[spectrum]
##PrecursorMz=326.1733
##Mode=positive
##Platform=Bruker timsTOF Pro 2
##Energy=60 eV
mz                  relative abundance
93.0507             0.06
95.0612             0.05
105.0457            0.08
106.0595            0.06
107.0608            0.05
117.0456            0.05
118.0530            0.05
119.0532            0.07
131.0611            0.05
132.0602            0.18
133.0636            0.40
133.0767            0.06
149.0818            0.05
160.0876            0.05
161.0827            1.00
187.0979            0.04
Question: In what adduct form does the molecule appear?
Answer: [M+H]+
Question: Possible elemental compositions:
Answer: C15H32ClNS2 (-1.4 ppm), C16H19N7O (+2.8 ppm), C8H20F5N7O (+3.3 ppm); 32 CHNOPSFCl formulas within 10 ppm
Question: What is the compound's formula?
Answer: C16H19N7O
Question: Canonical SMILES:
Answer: Cn1cc(C2CN(c3ccnc4c3cnn4C)CC2C(N)=O)cn1
